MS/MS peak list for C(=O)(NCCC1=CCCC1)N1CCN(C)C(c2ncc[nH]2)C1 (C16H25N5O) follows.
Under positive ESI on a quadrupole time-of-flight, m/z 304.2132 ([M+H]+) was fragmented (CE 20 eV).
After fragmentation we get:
weak [≤ 5 %]: 193.109 [C9H13N4O+]
medium [5–30 %]: 99.092 [C5H11N2+] / 142.098 [C6H12N3O+] / 154.099 [C7H12N3O+]
strong [> 30 %]: 167.130 [C8H15N4+] / 236.176 [C13H22N3O+] / 304.213 [C16H26N5O+]
